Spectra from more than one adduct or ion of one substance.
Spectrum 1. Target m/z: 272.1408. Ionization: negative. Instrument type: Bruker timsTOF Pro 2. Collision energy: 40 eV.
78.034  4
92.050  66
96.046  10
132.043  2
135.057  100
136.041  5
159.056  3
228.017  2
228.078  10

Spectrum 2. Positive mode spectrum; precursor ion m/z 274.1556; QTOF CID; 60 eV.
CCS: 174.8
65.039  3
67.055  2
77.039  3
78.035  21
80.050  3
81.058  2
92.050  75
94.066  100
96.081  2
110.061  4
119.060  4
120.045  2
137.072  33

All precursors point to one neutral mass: 273.1481 from 272.1408 as [M-H]-, 273.1483 from 274.1556 as [M+H]+.
{"formula": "C15H19N3O2", "fragments": "from the [M-H]- precursor, 228.078 C12H10N3O2-; 136.041 C7H6NO2-; 135.057 C7H7N2O-; 96.046 C5H6NO-; 92.050 C6H6N-", "smiles": "CCC(NC(=O)c1cncc(C)c1)c1c(C)noc1C", "name": "N-[1-(3,5-dimethyl-1,2-oxazol-4-yl)propyl]-5-methylpyridine-3-carboxamide"}
